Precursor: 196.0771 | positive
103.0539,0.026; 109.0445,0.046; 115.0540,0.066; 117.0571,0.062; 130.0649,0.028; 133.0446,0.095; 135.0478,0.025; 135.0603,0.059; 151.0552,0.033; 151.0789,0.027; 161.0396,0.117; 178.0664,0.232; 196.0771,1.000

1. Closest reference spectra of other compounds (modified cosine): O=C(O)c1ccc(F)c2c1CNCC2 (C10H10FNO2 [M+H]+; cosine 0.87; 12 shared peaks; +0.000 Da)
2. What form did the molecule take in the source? [M+H]+
3. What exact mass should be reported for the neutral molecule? 195.0696
4. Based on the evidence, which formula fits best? C10H10FNO2
5. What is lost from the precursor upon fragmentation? H2O (water) to 178.0664
6. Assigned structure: O=C(O)c1cc(F)cc2c1CNCC2
7. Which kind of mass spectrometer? Orbitrap ID-X
8. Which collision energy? merged NCE 20/45/60
